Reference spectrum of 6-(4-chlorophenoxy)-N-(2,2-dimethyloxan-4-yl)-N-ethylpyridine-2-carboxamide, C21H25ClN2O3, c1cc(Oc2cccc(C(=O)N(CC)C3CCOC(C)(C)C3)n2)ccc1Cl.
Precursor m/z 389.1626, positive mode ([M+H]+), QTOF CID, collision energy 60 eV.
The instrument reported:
204.021  100% "C11H7ClNO+"
111.000  21% "C6H4Cl+"
176.027  19% "C10H7ClN+"
231.033  19% "C12H8ClN2O+"
149.016  13%
141.058  12% "C10H7N+"
140.050  10% "C10H6N+"
169.053  9%
84.082  5% "C5H10N+"
195.056  4%
222.032  4%
95.086  3% "C7H11+"
139.007  3%
83.086  2% "C6H11+"
